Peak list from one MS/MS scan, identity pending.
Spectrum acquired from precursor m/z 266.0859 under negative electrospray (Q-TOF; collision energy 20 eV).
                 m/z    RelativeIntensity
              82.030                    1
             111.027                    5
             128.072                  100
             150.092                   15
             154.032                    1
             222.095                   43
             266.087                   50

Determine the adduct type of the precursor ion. [M-H]-
neutral_monoisotopic_mass: 267.0929
Elemental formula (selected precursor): C13H16NO3S-
Formula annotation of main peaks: 222.095 C12H16NOS-; 150.092 C9H12NO-; 128.072 C6H10NO2-; 111.027 C6H7S-
What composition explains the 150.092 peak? C9H12NO-
Identify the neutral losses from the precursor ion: CO2 (carbon dioxide) to 222.095
Molecular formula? C13H17NO3S
Q: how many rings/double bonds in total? 6
What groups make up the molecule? carboxylic acid; amide; piperidine; thiophene
Putative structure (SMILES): O=C(O)C1CCCN(C(=O)CCc2cccs2)C1
Annotated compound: (3S)-1-[3-(thiophen-2-yl)propanoyl]piperidine-3-carboxylic acid
